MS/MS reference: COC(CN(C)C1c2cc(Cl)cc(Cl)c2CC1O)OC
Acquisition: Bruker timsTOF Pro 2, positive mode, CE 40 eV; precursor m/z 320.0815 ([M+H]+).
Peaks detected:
166.019 100
88.076 63 C4H10NO+
200.988 19 C9H7Cl2O+
131.050 16 C9H7O+
137.016 8 C8H6Cl+
165.010 3 C9H6ClO+
182.977 3 C9H5Cl2+
CCS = 168.4
